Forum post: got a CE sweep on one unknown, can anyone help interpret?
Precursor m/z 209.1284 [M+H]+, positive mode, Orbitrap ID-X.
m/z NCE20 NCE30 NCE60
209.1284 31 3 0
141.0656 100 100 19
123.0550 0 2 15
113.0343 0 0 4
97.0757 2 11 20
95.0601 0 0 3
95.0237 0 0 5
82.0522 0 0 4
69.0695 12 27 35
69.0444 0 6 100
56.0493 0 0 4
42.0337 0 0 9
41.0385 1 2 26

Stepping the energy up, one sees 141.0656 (C6H9N2O2+) lose its lead to 69.0444 (C3H5N2+).
- Which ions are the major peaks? 141.0656 C6H9N2O2+; 123.0550 C6H7N2O+; 97.0757 C5H9N2+; 69.0695 C5H9+; 69.0444 C3H5N2+; 41.0385 C3H5+
- Top-ranked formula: C11H16N2O2
- SMILES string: CCc1c(C(=O)O)cnn1C1CCCC1
